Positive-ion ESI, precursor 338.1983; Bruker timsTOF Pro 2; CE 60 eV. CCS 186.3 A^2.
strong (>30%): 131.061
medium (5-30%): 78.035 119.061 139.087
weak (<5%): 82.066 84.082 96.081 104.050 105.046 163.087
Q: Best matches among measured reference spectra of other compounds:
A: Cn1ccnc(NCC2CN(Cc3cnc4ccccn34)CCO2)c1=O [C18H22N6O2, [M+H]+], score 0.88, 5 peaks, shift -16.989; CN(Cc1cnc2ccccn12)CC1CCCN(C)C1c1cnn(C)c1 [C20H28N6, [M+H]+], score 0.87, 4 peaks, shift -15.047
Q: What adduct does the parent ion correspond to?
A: [M+H]+
Q: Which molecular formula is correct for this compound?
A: C19H23N5O
Q: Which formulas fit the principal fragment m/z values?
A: 139.087 C7H11N2O+; 131.061 C8H7N2+; 119.061 C7H7N2+; 84.082 C5H10N+
Q: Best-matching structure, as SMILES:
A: c1ccn2c(CN3CCCCC3c3nnc(C4CCC4)o3)cnc2c1
